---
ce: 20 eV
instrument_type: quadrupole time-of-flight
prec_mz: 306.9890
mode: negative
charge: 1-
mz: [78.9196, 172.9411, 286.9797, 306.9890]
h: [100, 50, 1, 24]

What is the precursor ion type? [M-H]-. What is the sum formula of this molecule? C13H10BrFN2O. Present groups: amide; benzene ring; pyridine; aryl fluoride; aryl bromide. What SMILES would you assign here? Cc1cc(NC(=O)c2c(F)cccc2Br)ccn1. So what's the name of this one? 2-bromo-6-fluoro-N-(2-methylpyridin-4-yl)benzamide.
